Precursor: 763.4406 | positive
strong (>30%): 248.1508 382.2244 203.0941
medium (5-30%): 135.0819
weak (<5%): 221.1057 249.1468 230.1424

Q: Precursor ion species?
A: [2M+H]+
Q: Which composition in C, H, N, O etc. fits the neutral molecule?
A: C21H27N5O2
Q: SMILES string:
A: CCN(C(=O)c1cc(-c2c(C)nn(C)c2C)n[nH]1)C(C)c1cccc(OC)c1
Q: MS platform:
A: Bruker timsTOF Pro 2
Q: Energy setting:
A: 20/40/60 eV combined
Q: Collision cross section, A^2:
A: 288.3
